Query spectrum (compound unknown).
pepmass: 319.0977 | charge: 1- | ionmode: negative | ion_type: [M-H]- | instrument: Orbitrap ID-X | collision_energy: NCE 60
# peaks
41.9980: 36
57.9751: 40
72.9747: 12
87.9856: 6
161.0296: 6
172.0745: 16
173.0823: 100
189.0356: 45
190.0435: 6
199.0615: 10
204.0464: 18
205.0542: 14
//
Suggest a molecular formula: C13H16N6O2S
Canonical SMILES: CNC(=O)NC(=O)CSc1nnc(-c2ccc(C)cc2)n1N
